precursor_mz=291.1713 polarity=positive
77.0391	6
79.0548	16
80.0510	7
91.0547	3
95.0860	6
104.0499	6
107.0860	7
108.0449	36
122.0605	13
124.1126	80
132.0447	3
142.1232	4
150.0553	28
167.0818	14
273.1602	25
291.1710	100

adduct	[M+H]+
neutral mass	290.1630
candidate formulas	C16H22N2O3 (+3.4 ppm), C14H24F2N2S (+4.1 ppm), C10H23N6O2P (+6.9 ppm), C13H23F5O (-9.9 ppm); 16 CHNOPSFCl formulas within 10 ppm
formula	C16H22N2O3
rdbe	7
smiles	O=C(CCc1ccc(=O)[nH]c1)N1CCC(O)C12CCCC2
instrument	Bruker timsTOF Pro 2
collision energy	20/40/60 eV combined
